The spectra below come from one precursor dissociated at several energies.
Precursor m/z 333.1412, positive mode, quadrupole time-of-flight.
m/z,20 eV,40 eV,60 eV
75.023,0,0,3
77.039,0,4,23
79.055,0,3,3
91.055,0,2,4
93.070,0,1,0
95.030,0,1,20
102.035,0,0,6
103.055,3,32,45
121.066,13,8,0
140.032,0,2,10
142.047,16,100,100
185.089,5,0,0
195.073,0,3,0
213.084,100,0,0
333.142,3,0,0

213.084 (C10H11F2N2O+) is most intense at low collision energy but is overtaken by 142.047 (C7H6F2N+) at high collision energy.
1. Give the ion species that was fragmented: [M+H]+
2. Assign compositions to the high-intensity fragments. 213.084 C10H11F2N2O+; 142.047 C7H6F2N+; 140.032 C7H4F2N+; 95.030 C6H4F+; 77.039 C6H5+
3. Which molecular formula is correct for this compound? C18H18F2N2O2
4. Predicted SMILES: O=C1C(NC(CO)c2ccccc2)CCN1c1c(F)cccc1F
5. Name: 1-(2,6-difluorophenyl)-3-[(2-hydroxy-1-phenylethyl)amino]pyrrolidin-2-one
